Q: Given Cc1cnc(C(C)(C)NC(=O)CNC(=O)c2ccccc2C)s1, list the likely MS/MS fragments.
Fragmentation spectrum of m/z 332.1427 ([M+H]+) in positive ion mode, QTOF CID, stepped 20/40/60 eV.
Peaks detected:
large (> 30 %)	140.054
medium (5–30 %)	91.055; 119.050; 332.143
small (≤ 5 %)	73.011; 100.022; 176.071
Collision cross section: 176.5
